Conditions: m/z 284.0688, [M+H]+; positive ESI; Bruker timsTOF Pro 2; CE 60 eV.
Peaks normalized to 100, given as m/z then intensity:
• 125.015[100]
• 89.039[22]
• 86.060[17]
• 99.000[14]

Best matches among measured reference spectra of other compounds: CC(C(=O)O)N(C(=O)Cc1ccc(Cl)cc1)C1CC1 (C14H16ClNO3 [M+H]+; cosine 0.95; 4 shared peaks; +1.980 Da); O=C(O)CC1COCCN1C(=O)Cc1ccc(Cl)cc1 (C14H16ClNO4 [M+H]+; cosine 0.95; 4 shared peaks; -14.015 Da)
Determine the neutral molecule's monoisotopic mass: 283.0611
Candidate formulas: C13H14ClNO4 (+1.4 ppm), C14H9F4NO (-1.8 ppm), C10H15ClFNO5 (-2.7 ppm), C19H9NO2 (-6.4 ppm), C13H15Cl2N3 (-9.8 ppm); 37 CHNOPSFCl formulas within 10 ppm
Determine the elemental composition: C13H14ClNO4
Can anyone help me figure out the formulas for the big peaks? 125.015 C7H6Cl+; 89.039 C7H5+; 86.060 C4H8NO+
Key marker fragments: 125.015 = chlorobenzyl
Identify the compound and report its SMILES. O=C(O)C1COCCN1C(=O)Cc1cccc(Cl)c1
